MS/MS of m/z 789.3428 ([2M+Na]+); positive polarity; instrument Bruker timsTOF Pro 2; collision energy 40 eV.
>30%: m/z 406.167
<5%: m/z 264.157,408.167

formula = C19H29NO5S
smiles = CC(C)(C)CC(CO)NC(=O)C1(S(=O)(=O)c2ccccc2)CCOCC1
